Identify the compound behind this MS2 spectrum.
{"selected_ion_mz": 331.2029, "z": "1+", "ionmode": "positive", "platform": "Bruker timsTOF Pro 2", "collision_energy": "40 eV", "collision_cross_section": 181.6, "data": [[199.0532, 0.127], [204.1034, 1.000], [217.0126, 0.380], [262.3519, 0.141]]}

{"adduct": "[M+H]+", "formula": "C19H26N2O3", "smiles": "c12cc(OC)ccc1CN(C(=O)NC(COC)C1CC1)CC21CC1"}
